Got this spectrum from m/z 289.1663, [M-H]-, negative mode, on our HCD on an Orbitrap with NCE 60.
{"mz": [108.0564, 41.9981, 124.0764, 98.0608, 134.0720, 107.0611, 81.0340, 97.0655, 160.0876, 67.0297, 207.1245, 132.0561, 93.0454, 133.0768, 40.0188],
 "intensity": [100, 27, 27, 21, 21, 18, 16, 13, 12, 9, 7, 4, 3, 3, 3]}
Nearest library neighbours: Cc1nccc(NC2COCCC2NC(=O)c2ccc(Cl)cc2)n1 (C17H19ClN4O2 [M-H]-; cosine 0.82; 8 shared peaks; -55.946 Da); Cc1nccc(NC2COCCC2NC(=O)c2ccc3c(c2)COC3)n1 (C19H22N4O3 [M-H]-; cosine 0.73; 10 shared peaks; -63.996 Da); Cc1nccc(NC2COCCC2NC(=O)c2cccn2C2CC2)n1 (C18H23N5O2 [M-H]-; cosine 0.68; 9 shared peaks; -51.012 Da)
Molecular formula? C15H22N4O2
Annotated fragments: 134.0720 C7H8N3-, 124.0764 C7H10NO-, 108.0564 C5H6N3-, 98.0608 C5H8NO-, 41.9981 CNO-
Canonical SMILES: Cc1nccc(NC2COCCC2NC(=O)C2CC2C)n1
